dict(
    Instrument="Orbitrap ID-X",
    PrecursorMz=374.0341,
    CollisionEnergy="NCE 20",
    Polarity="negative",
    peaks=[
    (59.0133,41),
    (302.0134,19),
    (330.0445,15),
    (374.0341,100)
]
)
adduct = [M-H]-
neutral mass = 375.0429
formula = C19H15Cl2NO3
fragments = 330.0445 C18H14Cl2NO-; 302.0134 C16H10Cl2NO-; 59.0133 C2H3O2-
smiles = O=C(O)CCCc1nc(-c2ccc(Cl)c(Cl)c2)c(-c2ccccc2)o1
